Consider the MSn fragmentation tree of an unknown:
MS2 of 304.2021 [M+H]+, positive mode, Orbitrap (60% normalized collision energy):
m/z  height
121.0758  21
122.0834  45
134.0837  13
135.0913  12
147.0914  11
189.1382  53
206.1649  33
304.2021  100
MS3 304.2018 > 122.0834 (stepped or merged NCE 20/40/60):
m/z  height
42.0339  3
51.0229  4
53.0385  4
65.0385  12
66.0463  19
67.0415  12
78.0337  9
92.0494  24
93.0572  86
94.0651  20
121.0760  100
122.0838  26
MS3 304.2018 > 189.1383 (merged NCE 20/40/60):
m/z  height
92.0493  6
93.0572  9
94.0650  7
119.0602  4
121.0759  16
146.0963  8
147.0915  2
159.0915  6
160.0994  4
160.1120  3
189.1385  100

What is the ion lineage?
C17H26N3O2+ -(C10H16NO2)-> C7H10N2+
C17H26N3O2+ -(C5H9NO2)-> C12H17N2+
Formula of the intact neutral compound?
C17H25N3O2
Top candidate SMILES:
O=C(NCC1CCN(c2ccnc(C)c2)CC1)C1CCOC1
